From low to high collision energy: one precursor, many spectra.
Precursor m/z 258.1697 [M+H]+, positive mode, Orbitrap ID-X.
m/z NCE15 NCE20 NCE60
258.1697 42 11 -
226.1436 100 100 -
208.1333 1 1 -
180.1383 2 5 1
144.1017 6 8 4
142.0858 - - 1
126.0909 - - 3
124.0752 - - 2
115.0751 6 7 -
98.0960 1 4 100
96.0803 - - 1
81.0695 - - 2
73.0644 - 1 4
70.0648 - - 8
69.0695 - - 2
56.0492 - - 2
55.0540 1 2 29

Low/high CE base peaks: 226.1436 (C12H20NO3+) / 98.0960 (C6H12N+).
1. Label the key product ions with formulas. 226.1436 C12H20NO3+; 98.0960 C6H12N+; 55.0540 C4H7+
2. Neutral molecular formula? C13H23NO4
3. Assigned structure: COC(C)CCC(=O)N1CCCC(C)(C(=O)O)C1
